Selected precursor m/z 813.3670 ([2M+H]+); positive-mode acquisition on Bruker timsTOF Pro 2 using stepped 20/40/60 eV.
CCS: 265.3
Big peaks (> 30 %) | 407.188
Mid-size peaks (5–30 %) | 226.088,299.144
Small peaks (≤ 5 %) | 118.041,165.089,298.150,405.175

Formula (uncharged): C23H23FN4O2. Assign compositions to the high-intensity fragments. 407.188 C23H24FN4O2+. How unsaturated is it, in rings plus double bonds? 14. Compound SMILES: Cc1ccc(OCc2cccc(C(=O)NC3CCN(c4ncccc4F)C3)c2)cn1.
